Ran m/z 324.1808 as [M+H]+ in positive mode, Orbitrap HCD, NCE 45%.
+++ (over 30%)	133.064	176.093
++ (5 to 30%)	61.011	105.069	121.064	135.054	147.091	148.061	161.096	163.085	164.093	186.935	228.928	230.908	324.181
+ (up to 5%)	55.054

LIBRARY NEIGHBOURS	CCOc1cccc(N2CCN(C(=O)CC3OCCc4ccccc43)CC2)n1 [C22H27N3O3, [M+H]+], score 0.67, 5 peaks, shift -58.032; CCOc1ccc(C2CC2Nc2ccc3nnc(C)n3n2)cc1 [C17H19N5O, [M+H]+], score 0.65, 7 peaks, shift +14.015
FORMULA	C18H21N5O
FRAGMENTS	176.093 C8H10N5+, 161.096 C11H13O+, 135.054 C5H5N5+, 133.064 C9H9O+, 105.069 C8H9+
RDBE	11
